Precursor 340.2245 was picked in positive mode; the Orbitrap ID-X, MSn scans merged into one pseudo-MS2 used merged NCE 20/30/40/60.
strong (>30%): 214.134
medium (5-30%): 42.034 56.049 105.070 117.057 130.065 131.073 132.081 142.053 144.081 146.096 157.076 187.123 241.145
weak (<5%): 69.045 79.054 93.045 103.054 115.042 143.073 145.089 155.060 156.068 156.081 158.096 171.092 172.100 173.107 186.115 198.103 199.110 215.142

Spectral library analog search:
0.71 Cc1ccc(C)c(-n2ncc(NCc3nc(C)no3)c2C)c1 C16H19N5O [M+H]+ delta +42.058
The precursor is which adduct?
[M+H]+
Which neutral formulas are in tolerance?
C18H25N7 (+0.2 ppm), C15H34NO5P (-0.7 ppm), C14H30FN3O5 (+0.8 ppm); 12 CHNOPSFCl formulas within 5 ppm
Elemental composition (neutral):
C18H25N7
What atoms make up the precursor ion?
C18H26N7+
Notes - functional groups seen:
benzene ring, pyrazole
Top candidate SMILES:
c1cc(C)c(-n2ncc(NCc3nnnn3C(C)(C)C)c2C)cc1C
